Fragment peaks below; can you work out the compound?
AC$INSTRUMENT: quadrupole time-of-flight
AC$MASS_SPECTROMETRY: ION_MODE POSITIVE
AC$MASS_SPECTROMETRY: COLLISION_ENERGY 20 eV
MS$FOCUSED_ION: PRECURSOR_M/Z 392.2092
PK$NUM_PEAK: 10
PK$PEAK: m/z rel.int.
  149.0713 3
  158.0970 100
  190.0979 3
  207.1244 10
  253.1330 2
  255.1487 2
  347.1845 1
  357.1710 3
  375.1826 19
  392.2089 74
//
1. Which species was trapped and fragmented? [M+H]+
2. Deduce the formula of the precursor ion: C22H26N5O2+
3. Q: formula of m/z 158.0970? C11H12N+
4. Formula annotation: C22H25N5O2
5. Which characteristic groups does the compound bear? amide; aniline nitrogen; benzene ring; pyridine; indole; piperazine
6. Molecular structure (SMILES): c1cnc(N2CCN(C(=O)C(C)c3cn(C)c4ccccc34)CC2)c(C(N)=O)c1
